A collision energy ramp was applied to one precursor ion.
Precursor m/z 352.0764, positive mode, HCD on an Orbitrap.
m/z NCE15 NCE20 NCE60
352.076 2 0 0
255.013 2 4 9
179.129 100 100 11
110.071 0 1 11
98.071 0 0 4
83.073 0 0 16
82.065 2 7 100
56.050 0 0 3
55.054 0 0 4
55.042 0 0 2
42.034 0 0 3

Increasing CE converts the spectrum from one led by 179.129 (C9H15N4+) to one led by 82.065 (C5H8N+).
1. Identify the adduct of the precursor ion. [M+H]+
2. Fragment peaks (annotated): 179.129 C9H15N4+, 110.071 C5H8N3+, 83.073 C5H9N+, 82.065 C5H8N+
3. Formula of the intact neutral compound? C14H18BrN5O
4. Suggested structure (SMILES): Cc1nnc(CN2CCC(Oc3ccncc3Br)C2)n1C
5. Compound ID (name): 3-bromo-4-({1-[(4,5-dimethyl-4H-1,2,4-triazol-3-yl)methyl]pyrrolidin-3-yl}oxy)pyridine
